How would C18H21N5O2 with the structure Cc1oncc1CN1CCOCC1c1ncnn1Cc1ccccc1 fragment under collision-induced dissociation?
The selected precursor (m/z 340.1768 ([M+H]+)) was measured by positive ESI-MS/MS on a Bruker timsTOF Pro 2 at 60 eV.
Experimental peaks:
LARGE, > 30 %: 86.0610 [C4H8NO+] 91.0546 [C7H7+] 96.0450 [C5H6NO+] | MEDIUM, 5–30 %: 68.0503 [C4H6N+] | SMALL, ≤ 5 %: 65.0387
CCS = 176.1
